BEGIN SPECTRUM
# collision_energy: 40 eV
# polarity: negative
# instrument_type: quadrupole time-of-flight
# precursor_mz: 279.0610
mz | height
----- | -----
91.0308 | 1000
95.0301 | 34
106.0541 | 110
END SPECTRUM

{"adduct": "[M-H]-", "candidate_formulas": "C13H13FN2O2S (+0.4 ppm), C10H11F3N2O4 (+4.2 ppm), C11H18FO3PS (-5.5 ppm), C15H14ClFO2 (+5.9 ppm), C10H12ClF3N4 (-7.1 ppm); 42 CHNOPSFCl formulas within 10 ppm", "formula": "C13H13FN2O2S", "fragments": "106.0541 C6H6N2-; 95.0301 C6H4F-", "groups": "sulfonamide; benzene ring; pyridine; aryl fluoride", "smiles": "Cc1cccc(NS(=O)(=O)Cc2cccc(F)c2)n1"}
